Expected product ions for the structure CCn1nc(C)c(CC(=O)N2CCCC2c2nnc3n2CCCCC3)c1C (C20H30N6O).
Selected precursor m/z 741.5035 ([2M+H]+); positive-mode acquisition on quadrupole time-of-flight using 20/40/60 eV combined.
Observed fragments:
STRONG, >30%: 371.2561. MEDIUM, 5-30%: 207.1610 138.1032 137.1077. WEAK, <5%: 165.1028.
Collision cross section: 267.0
